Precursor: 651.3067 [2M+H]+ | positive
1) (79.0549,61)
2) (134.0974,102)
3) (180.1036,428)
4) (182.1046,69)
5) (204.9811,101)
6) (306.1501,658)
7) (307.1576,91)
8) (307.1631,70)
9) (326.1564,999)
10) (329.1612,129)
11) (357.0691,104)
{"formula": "C17H21F2NO3", "precursor_ion": "C34H43F4N2O6+", "smiles": "O=C(O)CN(CCc1ccccc1)C(=O)C1CCC(F)(F)CC1", "instrument": "Bruker timsTOF Pro 2", "collision_energy": "20/40/60 eV combined", "ccs": "232.6"}
